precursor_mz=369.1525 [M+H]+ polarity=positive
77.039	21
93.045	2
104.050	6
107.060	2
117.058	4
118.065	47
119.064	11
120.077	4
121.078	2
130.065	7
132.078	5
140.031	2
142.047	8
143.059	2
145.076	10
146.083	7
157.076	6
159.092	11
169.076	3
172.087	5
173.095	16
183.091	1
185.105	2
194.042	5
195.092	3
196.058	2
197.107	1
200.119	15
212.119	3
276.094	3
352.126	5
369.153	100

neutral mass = 368.1449
candidate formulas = C20H18F2N4O (+1.0 ppm), C11H24ClF3N4O4 (+3.8 ppm), C15H29O6PS (+8.1 ppm); 91 CHNOPSFCl formulas within 10 ppm
formula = C20H18F2N4O
diagnostic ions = 77.039 = phenyl
smiles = n1(-c2ccccc2)ncc(NC2CCN(c3c(F)cccc3F)C2=O)c1C
instrument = Bruker timsTOF Pro 2
collision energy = stepped 20/40/60 eV
ccs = 189.2
